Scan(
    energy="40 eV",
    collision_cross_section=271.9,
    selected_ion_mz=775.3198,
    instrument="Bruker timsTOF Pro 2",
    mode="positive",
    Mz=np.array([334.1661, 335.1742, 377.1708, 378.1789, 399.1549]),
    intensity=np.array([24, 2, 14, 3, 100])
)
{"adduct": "[2M+Na]+", "formula": "C20H20N6O2", "fragments": "399.1549 C20H20N6NaO2+, 334.1661 C19H20N5O+", "groups": "amide, urea, benzene ring, pyridine, pyrazole", "smiles": "O=C(N)N1CCc2ccc(NC(=O)c3cnn(-c4ccccn4)c3CC)cc21", "name": "6-[5-ethyl-1-(pyridin-2-yl)-1H-pyrazole-4-amido]-2,3-dihydro-1H-indole-1-carboxamide"}
